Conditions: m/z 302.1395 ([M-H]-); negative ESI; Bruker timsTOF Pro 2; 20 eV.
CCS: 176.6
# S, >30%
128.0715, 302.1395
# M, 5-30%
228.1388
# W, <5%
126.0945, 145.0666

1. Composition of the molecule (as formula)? C17H21NO4
2. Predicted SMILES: O=C(O)C1CCCCN1C(=O)CC1OCCc2ccccc21
